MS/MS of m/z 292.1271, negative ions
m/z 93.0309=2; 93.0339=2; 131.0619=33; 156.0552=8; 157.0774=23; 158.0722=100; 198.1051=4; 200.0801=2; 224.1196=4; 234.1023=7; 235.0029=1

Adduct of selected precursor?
[M-H]-
Computed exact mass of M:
293.1340
What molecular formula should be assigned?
C15H17F2N3O
Molecular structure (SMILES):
Cc1ccc2ncnc(NC3CCCC(F)(F)C3O)c2c1
MS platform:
Bruker timsTOF Pro 2
CE:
40 eV
CCS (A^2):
189.2
